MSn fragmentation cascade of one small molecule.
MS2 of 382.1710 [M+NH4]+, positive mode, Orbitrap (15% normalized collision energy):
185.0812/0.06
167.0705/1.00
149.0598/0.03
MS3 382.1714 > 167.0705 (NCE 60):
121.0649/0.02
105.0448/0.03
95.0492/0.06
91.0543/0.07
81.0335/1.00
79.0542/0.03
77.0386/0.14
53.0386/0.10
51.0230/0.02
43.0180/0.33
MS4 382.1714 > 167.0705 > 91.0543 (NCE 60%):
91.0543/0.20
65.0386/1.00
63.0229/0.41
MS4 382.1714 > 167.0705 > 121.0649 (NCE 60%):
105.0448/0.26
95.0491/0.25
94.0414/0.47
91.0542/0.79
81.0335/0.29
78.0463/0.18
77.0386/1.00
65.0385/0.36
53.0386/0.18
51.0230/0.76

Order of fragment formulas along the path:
C15H28NO10+ -(C6H17NO7)-> C9H11O3+ -(C2H4O3)-> C7H7+
C15H28NO10+ -(C6H17NO7)-> C9H11O3+ -(CH2O2)-> C8H9O+
- What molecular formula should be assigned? C15H24O10
- Suggested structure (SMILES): CC1(O)CC(O)C2(O)C=COC(OC3OC(CO)C(O)C(O)C3O)C12
- Known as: Harpagide
- What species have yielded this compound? Scrophularia ningpoensis, Harpagophytum procumbens, Ajuga reptans, Ajuga decumbens, among others
